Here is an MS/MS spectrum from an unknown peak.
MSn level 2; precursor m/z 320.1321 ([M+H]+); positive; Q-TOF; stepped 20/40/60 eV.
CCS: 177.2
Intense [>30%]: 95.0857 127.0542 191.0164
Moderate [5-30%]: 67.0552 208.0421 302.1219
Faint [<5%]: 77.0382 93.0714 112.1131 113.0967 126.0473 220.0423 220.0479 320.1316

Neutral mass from [M+H]+: 320.1321 - 1.0073 = 319.1248 Da.
Elemental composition C17H21NO3S (+1.9 ppm, RDBE 8), picked from 42 formulas within 10 ppm.
Major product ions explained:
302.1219 C17H20NO2S+, loss of water (H2O)
220.0423 C11H10NO2S+, loss of C6H12O
208.0421 C10H10NO2S+, loss of C7H12O
191.0164 C10H7O2S+, loss of C7H15NO
127.0542 C10H7+, loss of C7H15NO3S
95.0857 C7H11+, loss of C10H11NO3S
67.0552 C5H7+, loss of C12H15NO3S
Cleavage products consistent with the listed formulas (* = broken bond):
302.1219 *C1CCCC(CNS(=O)(=O)c2ccc3ccccc3c2)C1
220.0423 *CNS(=O)(=O)c1ccc2ccccc2c1
208.0421 *NS(=O)(=O)c1ccc2ccccc2c1
191.0164 *S(=O)(=O)c1ccc2ccccc2c1
The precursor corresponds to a C17H21NO3S species with structure O=S(=O)(NCC1CCCC(O)C1)c1ccc2ccccc2c1.
Stereoisomers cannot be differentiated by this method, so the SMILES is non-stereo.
